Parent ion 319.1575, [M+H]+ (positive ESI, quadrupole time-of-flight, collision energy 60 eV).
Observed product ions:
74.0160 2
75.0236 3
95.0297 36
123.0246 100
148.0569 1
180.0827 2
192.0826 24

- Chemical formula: C16H19FN4O2
- Assigned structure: Cc1nnc(CN2CCCN(C(=O)c3ccc(F)cc3)CC2)o1
